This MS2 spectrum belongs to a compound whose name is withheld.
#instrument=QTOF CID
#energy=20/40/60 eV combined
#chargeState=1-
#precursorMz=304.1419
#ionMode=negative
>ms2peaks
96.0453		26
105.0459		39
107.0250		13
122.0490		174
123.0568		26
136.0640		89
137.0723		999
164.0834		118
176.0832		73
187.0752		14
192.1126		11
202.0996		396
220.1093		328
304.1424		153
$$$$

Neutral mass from [M-H]-: 304.1419 + 1.0073 = 305.1492 Da.
Note: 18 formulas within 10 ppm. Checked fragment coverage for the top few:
C14H19N5O3 +1.3 ppm, 100%
C9H20ClN9O +4.1 ppm, 97%
C12H16FN9 -6.9 ppm, 86%
C12H18F3N5O +9.3 ppm, 83%
Given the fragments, C14H19N5O3 is the most plausible formula (+1.3 ppm; RDBE 8).
Peak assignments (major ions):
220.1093 C11H14N3O2-, loss of C3H4N2O
202.0996 C11H12N3O-, loss of C3H6N2O2
176.0832 C9H10N3O-, loss of C5H8N2O2
164.0834 C8H10N3O-, loss of C6H8N2O2
137.0723 C7H9N2O-, loss of C7H9N3O2
105.0459 C6H5N2-, loss of C8H13N3O3
Compound: 6-ethyl-2-{[(2R,4S)-4-hydroxy-2-(3-methyl-1,2,4-oxadiazol-5-yl)pyrrolidin-1-yl]methyl}pyrimidin-4-ol. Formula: C14H19N5O3. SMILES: CCc1cc(O)nc(CN2CC(O)CC2c2nc(C)no2)n1.
